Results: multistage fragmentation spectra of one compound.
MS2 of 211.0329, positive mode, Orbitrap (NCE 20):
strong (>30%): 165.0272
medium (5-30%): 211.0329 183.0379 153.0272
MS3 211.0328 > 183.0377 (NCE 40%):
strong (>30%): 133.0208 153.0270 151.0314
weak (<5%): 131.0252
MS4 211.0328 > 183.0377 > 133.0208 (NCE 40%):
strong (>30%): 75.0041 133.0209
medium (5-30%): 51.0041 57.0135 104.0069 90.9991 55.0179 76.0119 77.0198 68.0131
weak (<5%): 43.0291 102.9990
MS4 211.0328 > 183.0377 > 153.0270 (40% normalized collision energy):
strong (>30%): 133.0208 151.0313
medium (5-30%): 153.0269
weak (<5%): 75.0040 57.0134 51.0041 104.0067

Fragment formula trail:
C6H6F3N2O3+ -(CO)-> C5H6F3N2O2+ -(CH3FO)-> C4H3F2N2O+
C6H6F3N2O3+ -(CO)-> C5H6F3N2O2+ -(CH2O)-> C4H4F3N2O+
Adduct	[M+H]+
Formula	C6H5F3N2O3
Name	2-[5-oxo-3-(trifluoromethyl)-4,5-dihydro-1H-pyrazol-1-yl]acetic acid
Smiles	O=C(O)CN1N=C(C(F)(F)F)CC1=O
